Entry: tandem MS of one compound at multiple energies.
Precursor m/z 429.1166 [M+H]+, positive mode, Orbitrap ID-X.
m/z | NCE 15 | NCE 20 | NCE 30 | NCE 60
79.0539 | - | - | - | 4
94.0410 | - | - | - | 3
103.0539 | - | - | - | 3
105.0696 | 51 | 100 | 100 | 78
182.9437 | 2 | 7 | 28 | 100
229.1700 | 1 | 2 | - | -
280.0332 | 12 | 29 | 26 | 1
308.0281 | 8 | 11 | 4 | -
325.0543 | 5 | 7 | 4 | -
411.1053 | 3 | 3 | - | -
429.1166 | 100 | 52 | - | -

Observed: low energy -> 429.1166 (C22H26BrN2O2+) base peak; high energy -> 182.9437 (C7H4BrO+) base peak.
Formula: C22H25BrN2O2
Smiles: Cc1ccccc1CNC(=O)C1(C)CCCN(C(=O)c2ccccc2Br)C1
